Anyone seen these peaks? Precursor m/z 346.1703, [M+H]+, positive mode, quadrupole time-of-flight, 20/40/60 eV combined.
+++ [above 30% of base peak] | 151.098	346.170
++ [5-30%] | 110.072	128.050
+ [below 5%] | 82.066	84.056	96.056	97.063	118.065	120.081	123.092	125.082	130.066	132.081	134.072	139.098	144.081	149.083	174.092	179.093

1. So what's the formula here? C17H23N5OS
2. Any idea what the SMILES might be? CSCCc1ccccc1NC(=O)C1Cn2c(C)nnc2CN1C
